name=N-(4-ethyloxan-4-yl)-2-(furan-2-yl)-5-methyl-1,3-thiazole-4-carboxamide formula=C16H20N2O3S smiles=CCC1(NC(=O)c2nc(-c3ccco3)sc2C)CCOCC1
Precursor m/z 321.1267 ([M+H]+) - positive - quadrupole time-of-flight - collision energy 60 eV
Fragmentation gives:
94.066 (142, C6H8N+), 105.058 (120, C7H7N+), 110.990 (268, C5H3OS+), 123.014 (449, C6H5NS+), 136.022 (133, C7H6NS+), 137.030 (279, C7H7NS+), 138.038 (999, C7H8NS+), 166.033 (188, C8H8NOS+)
